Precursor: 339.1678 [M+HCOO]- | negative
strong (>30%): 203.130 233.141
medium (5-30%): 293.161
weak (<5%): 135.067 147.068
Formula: C14H22N4O3
Neutral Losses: CH2O2 (formic acid from the adduct) to 293.161
Smiles: OCC1CCCN(c2cc(NC3COCC3O)ncn2)C1
Instrument: Bruker timsTOF Pro 2
Collision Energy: 40 eV
Ccs: 179.4
